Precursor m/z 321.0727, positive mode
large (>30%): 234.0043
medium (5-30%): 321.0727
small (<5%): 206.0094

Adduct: [M+H]+
Neutral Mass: 320.0653
Candidate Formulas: C15H16N2O2S2 (+0.3 ppm), C9H22Cl2N4S2 (-2.7 ppm), C10H17ClF3N2O2P (-4.4 ppm); 45 CHNOPSFCl formulas within 5 ppm
Formula: C15H16N2O2S2
Fragments: 234.0043 C11H8NOS2+, 206.0094 C10H8NS2+
Smiles: O=C(CSc1nc(-c2ccccc2)cs1)N1CCOCC1
Instrument: Orbitrap ID-X
Collision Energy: NCE 20
